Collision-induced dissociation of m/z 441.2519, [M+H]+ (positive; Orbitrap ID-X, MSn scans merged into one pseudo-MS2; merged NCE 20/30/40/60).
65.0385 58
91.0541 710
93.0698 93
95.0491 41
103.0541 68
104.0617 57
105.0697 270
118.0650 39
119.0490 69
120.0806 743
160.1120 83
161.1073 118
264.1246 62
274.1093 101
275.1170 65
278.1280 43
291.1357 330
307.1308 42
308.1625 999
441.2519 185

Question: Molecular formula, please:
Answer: C25H28N8
Question: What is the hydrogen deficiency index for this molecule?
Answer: 16
Question: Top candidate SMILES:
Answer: NCc1cccc(CNc2ncnc3c(N4CCN(Cc5ccccc5)CC4)ncnc23)c1
